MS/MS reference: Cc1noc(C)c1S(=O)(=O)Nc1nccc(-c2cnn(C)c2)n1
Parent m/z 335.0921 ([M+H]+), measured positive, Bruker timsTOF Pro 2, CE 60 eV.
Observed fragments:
medium (5–30 %) | 159.0676 [C8H7N4+]; 108.0561; 107.0474; 91.0295
large (> 30 %) | 174.0776 [C8H8N5+]; 147.0669 [C7H7N4+]; 132.0560; 120.0560; 119.0482; 106.0405; 105.0453; 93.0448
CCS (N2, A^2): 177.0
